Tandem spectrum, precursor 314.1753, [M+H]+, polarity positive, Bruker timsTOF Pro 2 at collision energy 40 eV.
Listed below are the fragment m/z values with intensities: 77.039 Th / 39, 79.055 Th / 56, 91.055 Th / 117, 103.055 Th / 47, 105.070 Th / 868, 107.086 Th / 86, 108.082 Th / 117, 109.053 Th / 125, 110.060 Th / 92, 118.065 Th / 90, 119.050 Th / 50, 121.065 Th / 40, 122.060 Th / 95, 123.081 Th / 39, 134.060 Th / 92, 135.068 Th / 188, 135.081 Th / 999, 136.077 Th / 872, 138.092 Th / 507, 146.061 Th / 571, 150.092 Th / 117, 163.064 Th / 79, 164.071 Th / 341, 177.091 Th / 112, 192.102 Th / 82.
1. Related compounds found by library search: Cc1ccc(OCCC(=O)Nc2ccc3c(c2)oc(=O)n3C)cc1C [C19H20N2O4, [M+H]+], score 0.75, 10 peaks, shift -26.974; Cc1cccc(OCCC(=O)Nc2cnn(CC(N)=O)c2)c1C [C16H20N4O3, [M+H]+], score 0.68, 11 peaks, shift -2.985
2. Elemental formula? C19H23NO3
3. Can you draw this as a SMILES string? CCc1cc(O)ccc1NC(=O)CCOc1ccc(C)cc1C
4. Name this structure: 3-(2,4-dimethylphenoxy)-N-(2-ethyl-4-hydroxyphenyl)propanamide
